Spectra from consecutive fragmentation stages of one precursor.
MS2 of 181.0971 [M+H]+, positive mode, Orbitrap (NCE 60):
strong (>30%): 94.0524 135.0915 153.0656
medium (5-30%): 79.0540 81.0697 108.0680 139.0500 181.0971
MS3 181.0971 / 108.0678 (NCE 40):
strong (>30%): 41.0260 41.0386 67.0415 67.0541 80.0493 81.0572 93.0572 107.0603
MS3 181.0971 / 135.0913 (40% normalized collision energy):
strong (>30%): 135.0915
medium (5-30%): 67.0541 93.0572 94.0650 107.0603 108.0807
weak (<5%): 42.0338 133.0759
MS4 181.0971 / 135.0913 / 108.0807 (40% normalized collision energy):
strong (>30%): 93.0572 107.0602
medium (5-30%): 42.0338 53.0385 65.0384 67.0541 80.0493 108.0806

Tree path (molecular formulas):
C9H13N2O2+, minus C3H5O2 gives C6H8N2+
C9H13N2O2+, minus CH2O2 gives C8H11N2+, minus CHN gives C7H10N+
FORMULA: C9H12N2O2
SMILES: O=C([O-])C[n+]1c[nH]c2c1CCCC2
